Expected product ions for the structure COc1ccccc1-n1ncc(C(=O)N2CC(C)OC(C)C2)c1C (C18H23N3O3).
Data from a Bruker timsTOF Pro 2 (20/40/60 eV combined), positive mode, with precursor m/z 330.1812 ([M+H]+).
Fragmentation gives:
abundant (>30%): 215.082 330.183. less abundant (5-30%): 148.077 172.064 183.056 200.059. low abundance (<5%): 77.039 133.053 143.061 144.069.
